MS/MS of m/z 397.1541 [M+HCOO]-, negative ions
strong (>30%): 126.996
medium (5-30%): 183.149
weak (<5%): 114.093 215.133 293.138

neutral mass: 352.1554
candidate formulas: C13H22F2N4O5 (+0.2 ppm), C19H20F4N2 (-1.0 ppm), C18H25ClN2O3 (+1.5 ppm), C12H26ClN6O2P (+4.4 ppm), C13H25FN4O4S (-6.1 ppm); 59 CHNOPSFCl formulas within 10 ppm
formula: C18H25ClN2O3
groups: amide; benzene ring; piperidine; aryl chloride
name: 1-[2-(4-chlorophenoxy)acetyl]-N-(2-methylpropyl)piperidine-3-carboxamide
smiles: CC(C)CNC(=O)C1CCCN(C(=O)COc2ccc(Cl)cc2)C1
instrument: Bruker timsTOF Pro 2
collision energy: 40 eV
ccs: 196.4
